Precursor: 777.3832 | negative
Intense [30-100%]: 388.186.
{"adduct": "[2M-H]-", "neutral_mass": "389.1951", "formula": "C20H27N3O5", "rdbe": "9", "instrument": "Bruker timsTOF Pro 2", "collision_energy": "20 eV", "ccs": "269.1"}
